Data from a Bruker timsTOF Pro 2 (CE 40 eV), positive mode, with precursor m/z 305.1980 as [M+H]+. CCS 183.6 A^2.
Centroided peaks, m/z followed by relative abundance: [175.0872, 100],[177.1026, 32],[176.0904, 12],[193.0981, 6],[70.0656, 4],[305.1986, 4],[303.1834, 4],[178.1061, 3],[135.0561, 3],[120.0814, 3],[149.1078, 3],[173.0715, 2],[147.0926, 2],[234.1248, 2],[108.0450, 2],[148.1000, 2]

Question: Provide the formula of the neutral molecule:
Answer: C16H24N4O2
Question: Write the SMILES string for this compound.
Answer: O=C(c1ccc(N2CCCC2)nc1)N1CCN(CCO)CC1
